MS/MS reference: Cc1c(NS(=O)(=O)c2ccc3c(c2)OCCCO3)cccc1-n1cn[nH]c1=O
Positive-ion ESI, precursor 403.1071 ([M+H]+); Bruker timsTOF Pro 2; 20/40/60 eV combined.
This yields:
strong (>30%): 403.107 [C18H19N4O5S+]
medium (5-30%): 149.060 [C9H9O2+] 159.056 [C9H7N2O+] 150.068 213.022 [C9H9O4S+] 107.013 [C6H3O2+] 106.066 [C7H8N+] 339.146 189.078 [C9H9N4O+] 131.061 197.027 [C9H9O3S+] 121.029 [C7H5O2+] 146.072 [C8H8N3+] 116.050 104.050 [C7H6N+]
Collision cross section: 201.8
